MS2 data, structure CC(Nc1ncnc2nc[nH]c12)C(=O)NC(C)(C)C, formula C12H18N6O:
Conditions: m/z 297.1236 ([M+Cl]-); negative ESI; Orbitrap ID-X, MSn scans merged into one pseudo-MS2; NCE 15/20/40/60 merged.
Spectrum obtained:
65.014 5 C3HN2-
90.010 2
92.025 16
106.028 2
107.036 5
117.021 12 C5HN4-
118.029 2 C5H2N4-
119.036 4 C5H3N4-
132.032 7 C5H2N5-
133.039 21 C5H3N5-
134.047 24 C5H4N5-
146.047 3 C6H4N5-
160.063 57 C7H6N5-
173.034 4
188.058 15 C8H6N5O-
261.147 100 C12H17N6O-
